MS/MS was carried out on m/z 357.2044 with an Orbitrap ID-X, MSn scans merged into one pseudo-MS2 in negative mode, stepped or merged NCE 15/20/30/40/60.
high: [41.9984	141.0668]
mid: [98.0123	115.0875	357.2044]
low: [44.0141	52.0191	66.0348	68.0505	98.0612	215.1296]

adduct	[M-H]-
candidate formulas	C18H26N6O2 (-0.1 ppm), C13H27ClN10 (+2.3 ppm), C23H28F2O (+2.4 ppm), C15H27FN6O3 (-3.3 ppm), C23H31FS (-3.8 ppm); 18 CHNOPSFCl formulas within 5 ppm
formula	C18H26N6O2
precursor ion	C18H25N6O2-
fragments	141.0668 C6H9N2O2-; 115.0875 C5H11N2O-; 41.9984 CNO-
smiles	CCCc1c(NC(=O)NC(CCC)C(N)=O)cnn1-c1cc(C)ccn1
